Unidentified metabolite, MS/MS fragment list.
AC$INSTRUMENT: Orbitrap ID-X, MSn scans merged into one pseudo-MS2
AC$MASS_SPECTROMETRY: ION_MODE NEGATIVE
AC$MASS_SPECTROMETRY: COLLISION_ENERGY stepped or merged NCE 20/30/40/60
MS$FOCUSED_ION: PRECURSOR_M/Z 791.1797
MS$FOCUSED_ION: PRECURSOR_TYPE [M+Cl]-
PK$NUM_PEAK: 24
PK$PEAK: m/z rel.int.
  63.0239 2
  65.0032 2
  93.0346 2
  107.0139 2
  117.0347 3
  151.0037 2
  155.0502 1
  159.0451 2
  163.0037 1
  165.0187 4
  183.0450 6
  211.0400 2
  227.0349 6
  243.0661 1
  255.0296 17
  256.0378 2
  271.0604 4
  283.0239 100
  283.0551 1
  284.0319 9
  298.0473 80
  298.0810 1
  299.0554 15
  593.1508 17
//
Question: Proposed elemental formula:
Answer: C33H40O20
Question: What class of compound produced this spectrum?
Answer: Phenylpropanoids and polyketides / Flavonoids
Question: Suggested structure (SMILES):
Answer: COc1cc(O)c2c(=O)c(OC3OC(CO)C(O)C(O)C3OC3OCC(O)(CO)C3O)c(-c3ccc(OC4OC(CO)C(O)C(O)C4O)cc3)oc2c1
Question: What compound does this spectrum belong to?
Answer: Complanatoside b
